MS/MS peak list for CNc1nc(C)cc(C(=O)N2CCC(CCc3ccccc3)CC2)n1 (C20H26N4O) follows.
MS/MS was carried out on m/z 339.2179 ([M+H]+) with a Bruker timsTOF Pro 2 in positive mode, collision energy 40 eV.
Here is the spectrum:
81.0459 10
91.0554 3
95.0612 47
97.0770 3
122.0721 100
124.0880 15
150.0668 3
188.1446 7
339.2195 20
CCS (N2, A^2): 194.7
